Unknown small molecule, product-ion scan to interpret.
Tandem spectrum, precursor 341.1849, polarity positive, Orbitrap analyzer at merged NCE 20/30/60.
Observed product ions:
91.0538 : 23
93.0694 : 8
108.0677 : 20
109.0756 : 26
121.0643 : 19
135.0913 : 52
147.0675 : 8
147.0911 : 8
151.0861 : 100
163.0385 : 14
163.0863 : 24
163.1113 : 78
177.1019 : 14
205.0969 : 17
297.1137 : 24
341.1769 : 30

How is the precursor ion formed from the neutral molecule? [M+H]+
Diagnostic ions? 91.0538 = benzyl/tropylium
Molecular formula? C20H24N2O3
Give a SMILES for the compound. CC(=O)Nc1cccc(NC(=O)C(C)Oc2ccc(C(C)C)cc2)c1
